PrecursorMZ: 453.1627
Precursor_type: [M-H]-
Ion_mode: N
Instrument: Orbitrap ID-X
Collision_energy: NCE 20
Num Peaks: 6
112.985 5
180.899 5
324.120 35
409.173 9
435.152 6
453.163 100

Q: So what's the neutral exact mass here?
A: 454.1713
Q: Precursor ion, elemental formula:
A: C20H21N8O5-
Q: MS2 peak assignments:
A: 435.152 C20H19N8O4-, 409.173 C19H21N8O3-
Q: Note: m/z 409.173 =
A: C19H21N8O3-
Q: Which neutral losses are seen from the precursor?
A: H2O (water) to 435.152; CO2 (carbon dioxide) to 409.173
Q: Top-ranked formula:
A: C20H22N8O5
Q: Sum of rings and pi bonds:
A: 14
Q: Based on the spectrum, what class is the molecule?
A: Amino acids, peptides, and analogues
Q: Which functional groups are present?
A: carboxylic acid; amide; aniline nitrogen; benzene ring; pyrimidine
Q: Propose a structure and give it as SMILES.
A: CN(Cc1cnc2nc(N)nc(N)c2n1)c1ccc(C(=O)NC(CCC(=O)O)C(=O)O)cc1
Q: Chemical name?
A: methotrexate
